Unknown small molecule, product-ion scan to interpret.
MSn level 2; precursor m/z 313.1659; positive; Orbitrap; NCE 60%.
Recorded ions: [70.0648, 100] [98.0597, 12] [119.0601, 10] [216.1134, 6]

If [M+H]+ is correct, the neutral compound is 313.1659 - 1.0073 = 312.1586 Da.
17 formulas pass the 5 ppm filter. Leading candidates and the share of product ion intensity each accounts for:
C17H20N4O2 0.0 ppm, 100%
C14H21FN4O3 -3.7 ppm, 96%
C10H17FN10O +4.9 ppm, 100%
Result: C17H20N4O2 (0.0 ppm, RDBE 10). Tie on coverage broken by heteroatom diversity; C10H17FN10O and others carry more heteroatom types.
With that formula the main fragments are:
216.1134 C12H14N3O+, loss of C5H7NO
119.0601 C7H7N2+, loss of C10H14N2O2
98.0597 C5H8NO+, loss of C12H13N3O
70.0648 C4H8N+, loss of C13H13N3O2; pyrrolinium (proline/pyrrolidine immonium)
Fragment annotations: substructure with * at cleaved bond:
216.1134 *Nc1cccc(-c2nc(=O)cc(CC)[nH]2)c1
98.0597 *C(=O)C1CCCN1
70.0648 *C1CCCN1
The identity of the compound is CCc1cc(=O)nc(-c2cccc(NC(=O)C3CCCN3)c2)[nH]1, formula C17H20N4O2.
